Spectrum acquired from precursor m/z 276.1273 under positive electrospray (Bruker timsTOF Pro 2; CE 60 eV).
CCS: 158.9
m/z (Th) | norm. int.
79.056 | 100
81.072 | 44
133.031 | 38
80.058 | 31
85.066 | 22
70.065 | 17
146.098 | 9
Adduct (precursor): [M+H]+. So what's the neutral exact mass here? 275.1191. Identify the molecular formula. C12H21NO4S. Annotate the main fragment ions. 146.098 C10H12N+, 133.031 C5H9O2S+, 85.066 C5H9O+, 81.072 C6H9+, 70.065 C4H8N+. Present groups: amide; sulfone. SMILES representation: CC1CC(C)C(C(=O)NC2(C)CCS(=O)(=O)C2)O1.
